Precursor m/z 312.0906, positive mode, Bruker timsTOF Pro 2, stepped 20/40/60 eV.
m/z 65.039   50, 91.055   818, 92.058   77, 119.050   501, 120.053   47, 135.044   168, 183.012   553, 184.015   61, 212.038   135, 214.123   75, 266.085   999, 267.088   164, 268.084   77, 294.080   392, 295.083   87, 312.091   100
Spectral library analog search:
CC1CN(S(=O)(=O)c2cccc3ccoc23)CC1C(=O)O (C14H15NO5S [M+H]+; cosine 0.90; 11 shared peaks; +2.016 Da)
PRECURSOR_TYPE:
[M+H]+
Possible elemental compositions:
C12H11F2N5O3 (+1.1 ppm), C14H17NO5S (+1.9 ppm), C17H14ClN3O (+2.5 ppm), C12H20ClFNO3P (-6.5 ppm); 53 CHNOPSFCl formulas within 10 ppm
What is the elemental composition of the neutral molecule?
C14H17NO5S
Fragment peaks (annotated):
294.080 C14H16NO4S+, 266.085 C13H16NO3S+, 183.012 C8H7O3S+, 119.050 C8H7O+, 91.055 C7H7+
Structure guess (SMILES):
O=C(O)C1CCCN(S(=O)(=O)c2cccc3c2OCC3)C1
Can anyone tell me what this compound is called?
1-(2,3-dihydro-1-benzofuran-7-sulfonyl)piperidine-3-carboxylic acid
